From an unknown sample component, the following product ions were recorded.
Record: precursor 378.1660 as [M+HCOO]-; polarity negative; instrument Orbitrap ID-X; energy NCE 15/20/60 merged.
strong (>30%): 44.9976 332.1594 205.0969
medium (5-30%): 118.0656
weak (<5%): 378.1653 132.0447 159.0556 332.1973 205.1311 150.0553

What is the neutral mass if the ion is [M+HCOO]-? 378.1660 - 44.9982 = 333.1678 Da.
Q: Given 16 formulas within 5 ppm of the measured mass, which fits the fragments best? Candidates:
C11H24N7O3P -0.1 ppm, 99%
C18H24FN3S +0.9 ppm, 99%
C10H20FN9O3 +1.5 ppm, 99%
C15H25F2N3OS -2.5 ppm, 99%
C17H23N3O4 -3.2 ppm, 99%
Tied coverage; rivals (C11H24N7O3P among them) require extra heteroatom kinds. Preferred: C17H23N3O4, -3.2 ppm, RDBE 8.
Taking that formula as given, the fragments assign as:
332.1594 C17H22N3O4-, loss of formic acid from the adduct (CH2O2)
205.0969 C11H13N2O2-, loss of C7H11NO4
118.0656 C8H8N-, loss of C10H16N2O6
44.9976 CHO2-, loss of C17H23N3O4
Portions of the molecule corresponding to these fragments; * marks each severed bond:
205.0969 *Nc1ccc2c(c1)CN(C(=O)OC)CC2
The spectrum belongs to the C17H23N3O4 compound COC(=O)N1CCc2ccc(NC(=O)NC3CCOCC3)cc2C1.
